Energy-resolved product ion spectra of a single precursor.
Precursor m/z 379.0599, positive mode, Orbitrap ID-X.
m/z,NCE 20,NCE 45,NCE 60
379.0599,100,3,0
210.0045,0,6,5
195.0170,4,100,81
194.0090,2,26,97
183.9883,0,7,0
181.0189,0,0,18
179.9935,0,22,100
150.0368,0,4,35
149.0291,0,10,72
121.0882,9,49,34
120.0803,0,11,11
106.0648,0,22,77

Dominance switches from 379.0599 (C17H19N2O2S3+) to 179.9935 (C8H6NS2+) across the collision energy range.
adduct	[M+H]+
formula	C17H18N2O2S3
smiles	c1cccc(CC)c1NS(=O)(=O)c1cc(-c2nc(C)cs2)sc1C
